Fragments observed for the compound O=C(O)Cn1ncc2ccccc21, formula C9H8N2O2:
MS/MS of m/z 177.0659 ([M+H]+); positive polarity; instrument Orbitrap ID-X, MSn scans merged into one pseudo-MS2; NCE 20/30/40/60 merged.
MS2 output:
**over 30%** 77.0385 [C6H5+] / 131.0603 [C8H7N2+]
**5 to 30%** 51.0229 / 95.0491 / 103.0542 / 104.0494 / 105.0447 / 177.0660 [C9H9N2O2+]
